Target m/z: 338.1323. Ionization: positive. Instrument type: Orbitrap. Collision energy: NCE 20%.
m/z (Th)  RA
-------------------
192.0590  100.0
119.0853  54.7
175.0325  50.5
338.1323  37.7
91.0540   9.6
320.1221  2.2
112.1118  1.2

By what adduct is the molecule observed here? [M+H]+. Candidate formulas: C19H19N3OS (+0.4 ppm), C11H15N9O4 (+1.0 ppm), C11H23F3NO5P (-4.7 ppm), C24H16FN (-4.9 ppm); 30 CHNOPSFCl formulas within 5 ppm. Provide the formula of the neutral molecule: C19H19N3OS. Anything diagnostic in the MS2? 91.0540 = benzyl/tropylium. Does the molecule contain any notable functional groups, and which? amide; benzene ring; thiophene. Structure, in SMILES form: c1cccc(C(CC)C(=O)NCc2nccnc2-c2cccs2)c1.
